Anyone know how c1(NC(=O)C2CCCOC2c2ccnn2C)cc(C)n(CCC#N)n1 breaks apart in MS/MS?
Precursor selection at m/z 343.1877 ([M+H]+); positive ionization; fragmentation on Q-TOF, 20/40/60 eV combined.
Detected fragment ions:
[83.060, 11] = C4H7N2+;[94.065, 9] = C6H8N+;[95.061, 31] = C5H7N2+;[98.072, 14] = C4H8N3+;[106.065, 7] = C7H8N+
[121.076, 27] = C7H9N2+;[124.051, 46] = C5H6N3O+;[133.076, 9] = C8H9N2+;[147.092, 25] = C9H11N2+;[149.108, 10] = C9H13N2+
[151.098, 57] = C7H11N4+;[165.066, 13] = C8H9N2O2+;[167.118, 57] = C9H15N2O+;[175.087, 17] = C10H11N2O+;[177.077, 22] = C8H9N4O+
[193.098, 95] = C10H13N2O2+;[243.133, 16];[261.136, 11] = C13H17N4O2+;[325.178, 18] = C17H21N6O+;[343.188, 100] = C17H23N6O2+
CCS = 173.9
